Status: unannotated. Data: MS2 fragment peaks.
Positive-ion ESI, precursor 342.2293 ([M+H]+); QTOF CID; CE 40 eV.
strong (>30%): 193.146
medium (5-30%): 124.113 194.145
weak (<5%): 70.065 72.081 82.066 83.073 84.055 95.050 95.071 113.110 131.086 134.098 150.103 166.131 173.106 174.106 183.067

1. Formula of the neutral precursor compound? C19H27N5O
2. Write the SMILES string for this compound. CC(C(=O)NCCc1ccccc1)N1CCCC(Cn2cncn2)C1
